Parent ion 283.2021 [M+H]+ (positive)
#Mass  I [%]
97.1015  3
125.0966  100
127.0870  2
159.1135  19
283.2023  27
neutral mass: 282.1943
formula: C15H26N2O3
precursor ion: C15H27N2O3+
fragments: 159.1135 C7H15N2O2+; 125.0966 C8H13O+; 97.1015 C7H13+
smiles: COC(=O)N1CCCN(C(=O)C2C(C)(C)C2(C)C)CC1
instrument: Bruker timsTOF Pro 2
collision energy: 20 eV
ccs: 162.2
